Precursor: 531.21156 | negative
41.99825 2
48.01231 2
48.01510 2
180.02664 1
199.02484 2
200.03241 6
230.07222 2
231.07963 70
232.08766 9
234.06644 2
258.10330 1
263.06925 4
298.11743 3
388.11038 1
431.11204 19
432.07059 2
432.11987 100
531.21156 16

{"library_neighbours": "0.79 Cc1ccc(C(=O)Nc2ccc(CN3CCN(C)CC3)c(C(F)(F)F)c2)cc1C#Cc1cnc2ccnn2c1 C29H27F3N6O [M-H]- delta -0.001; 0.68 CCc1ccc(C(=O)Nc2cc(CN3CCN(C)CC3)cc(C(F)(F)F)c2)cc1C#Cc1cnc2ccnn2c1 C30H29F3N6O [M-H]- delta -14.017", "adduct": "[M-H]-", "candidate_formulas": "C29H27F3N6O (-1.9 ppm), C22H32F3N6O4P (+2.6 ppm), C21H34ClF5N6S (+2.6 ppm), C16H34FN8O9P (+3.4 ppm), C23H46ClO5PS2 (-4.6 ppm); 202 CHNOPSFCl formulas within 5 ppm", "formula": "C29H27F3N6O", "fragments": "431.11204 C24H14F3N4O-; 232.08766 C15H10N3-; 200.03241 C9H5F3NO-", "groups": "amide, tertiary amine, benzene ring, piperazine, imidazole, trifluoromethyl, alkyne", "smiles": "Cc1ccc(C(=O)Nc2ccc(CN3CCN(C)CC3)c(C(F)(F)F)c2)cc1C#Cc1cnc2cccnn12", "name": "Ponatinib", "instrument": "Orbitrap ID-X", "collision_energy": "NCE 45"}
